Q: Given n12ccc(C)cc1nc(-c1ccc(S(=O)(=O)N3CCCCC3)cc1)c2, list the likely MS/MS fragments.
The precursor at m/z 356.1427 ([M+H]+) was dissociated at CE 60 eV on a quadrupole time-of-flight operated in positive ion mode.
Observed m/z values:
92.0494 90
180.0816 32
181.0854 21
182.0863 56
206.0848 30 C14H10N2+
207.0922 514 C14H11N2+
208.0999 999 C14H12N2+
CCS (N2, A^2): 193.4
